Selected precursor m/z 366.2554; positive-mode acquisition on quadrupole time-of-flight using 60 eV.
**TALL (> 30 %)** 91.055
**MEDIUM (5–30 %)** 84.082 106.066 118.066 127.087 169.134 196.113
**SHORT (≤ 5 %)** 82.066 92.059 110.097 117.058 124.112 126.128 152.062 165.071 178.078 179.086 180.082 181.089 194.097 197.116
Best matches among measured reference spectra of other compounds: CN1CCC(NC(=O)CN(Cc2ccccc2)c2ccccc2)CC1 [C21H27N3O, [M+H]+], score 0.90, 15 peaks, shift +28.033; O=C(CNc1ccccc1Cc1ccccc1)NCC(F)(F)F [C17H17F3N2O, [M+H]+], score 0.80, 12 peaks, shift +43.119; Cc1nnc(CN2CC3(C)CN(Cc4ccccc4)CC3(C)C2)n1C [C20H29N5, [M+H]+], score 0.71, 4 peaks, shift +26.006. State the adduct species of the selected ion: [M+H]+. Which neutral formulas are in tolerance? C23H31N3O (+3.9 ppm), C18H31F4N3 (+7.4 ppm), C16H28FN9 (+8.1 ppm), C17H36FN3O2S (-8.5 ppm), C18H40NO2PS (-9.9 ppm); 19 CHNOPSFCl formulas within 10 ppm. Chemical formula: C23H31N3O. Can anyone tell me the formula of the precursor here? C23H32N3O+. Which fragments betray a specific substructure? 91.055 = benzyl/tropylium; 84.082 = tetrahydropyridinium (piperidine type). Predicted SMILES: CC(C)N1CCC(NC(=O)CN(Cc2ccccc2)c2ccccc2)CC1.
